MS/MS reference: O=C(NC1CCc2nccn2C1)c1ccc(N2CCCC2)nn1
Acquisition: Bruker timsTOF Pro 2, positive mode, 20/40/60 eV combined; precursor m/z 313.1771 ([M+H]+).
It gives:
81.045 (6, C4H5N2+), 82.053 (7, C4H6N2+), 106.053 (3, C6H6N2+), 108.056 (2, C5H6N3+), 119.061 (4, C7H7N2+), 120.081 (9), 121.077 (15, C7H9N2+), 131.061 (3, C8H7N2+), 148.078 (8), 150.103 (16, C8H12N3+), 164.082 (42, C8H10N3O+), 176.083 (17, C9H10N3O+), 242.105 (3, C12H12N5O+), 295.168 (3, C16H19N6+), 313.178 (100, C16H21N6O+)
